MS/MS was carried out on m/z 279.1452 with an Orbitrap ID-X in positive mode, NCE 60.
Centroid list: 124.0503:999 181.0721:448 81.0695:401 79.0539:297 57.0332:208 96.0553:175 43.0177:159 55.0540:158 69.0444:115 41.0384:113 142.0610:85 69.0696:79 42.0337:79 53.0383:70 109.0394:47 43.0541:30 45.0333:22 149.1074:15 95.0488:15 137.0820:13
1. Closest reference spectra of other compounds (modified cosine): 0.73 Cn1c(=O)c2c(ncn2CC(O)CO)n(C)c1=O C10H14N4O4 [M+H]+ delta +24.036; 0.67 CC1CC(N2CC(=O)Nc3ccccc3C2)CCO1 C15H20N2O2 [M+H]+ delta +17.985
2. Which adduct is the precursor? [M+H]+
3. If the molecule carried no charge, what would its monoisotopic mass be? 278.1379
4. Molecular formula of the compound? C13H18N4O3
5. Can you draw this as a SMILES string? Cn1c(=O)c2c(ncn2CC2CCCOC2)n(C)c1=O
6. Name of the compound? 1,3-Dimethyl-7-(oxan-3-ylmethyl)purine-2,6-dione
